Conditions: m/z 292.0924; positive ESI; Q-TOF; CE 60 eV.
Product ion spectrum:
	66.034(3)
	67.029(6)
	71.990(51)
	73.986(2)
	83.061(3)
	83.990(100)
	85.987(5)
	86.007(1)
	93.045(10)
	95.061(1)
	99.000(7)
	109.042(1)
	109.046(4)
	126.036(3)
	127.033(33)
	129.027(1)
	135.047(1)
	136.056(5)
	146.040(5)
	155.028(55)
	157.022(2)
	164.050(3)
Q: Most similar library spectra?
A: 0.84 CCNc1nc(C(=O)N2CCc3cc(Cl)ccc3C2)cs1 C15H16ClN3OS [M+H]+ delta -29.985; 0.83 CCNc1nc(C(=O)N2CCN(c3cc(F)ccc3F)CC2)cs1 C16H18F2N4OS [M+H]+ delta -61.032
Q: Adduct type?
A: [M+H]+
Q: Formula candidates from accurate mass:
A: C11H15F2N3O2S (-0.6 ppm), C12H19FNO2PS (-2.4 ppm), C14H14FN3OS (+3.3 ppm), C14H17N3S2 (-4.3 ppm), C7H18ClN3O7 (+6.2 ppm); 40 CHNOPSFCl formulas within 10 ppm
Q: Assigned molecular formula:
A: C14H14FN3OS
Q: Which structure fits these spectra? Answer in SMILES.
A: CCNc1nc(C(=O)N2CCc3c(F)cccc32)cs1
